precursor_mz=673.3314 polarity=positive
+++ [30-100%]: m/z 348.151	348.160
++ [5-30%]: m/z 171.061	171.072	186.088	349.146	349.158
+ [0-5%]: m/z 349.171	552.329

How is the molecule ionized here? [2M+Na]+. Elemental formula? C18H20FN5. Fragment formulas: 348.160 C18H20FN5Na+. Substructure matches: tertiary amine; nitrile; benzene ring; pyrrolidine; aryl fluoride. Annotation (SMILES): CN(C)c1ccc(C2CCCN2Cc2cc(F)ccc2C#N)nn1. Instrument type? Bruker timsTOF Pro 2. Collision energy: 60 eV. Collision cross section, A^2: 252.1.
